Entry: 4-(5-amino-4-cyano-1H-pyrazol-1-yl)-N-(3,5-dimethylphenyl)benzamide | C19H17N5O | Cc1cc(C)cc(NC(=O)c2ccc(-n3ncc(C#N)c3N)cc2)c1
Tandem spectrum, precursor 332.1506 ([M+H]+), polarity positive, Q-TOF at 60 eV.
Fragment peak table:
	156.0560	100
	129.0450	61
	118.0527	35
	90.0339	18
	183.0656	15
	182.0589	15
	102.0341	15
	117.0452	12
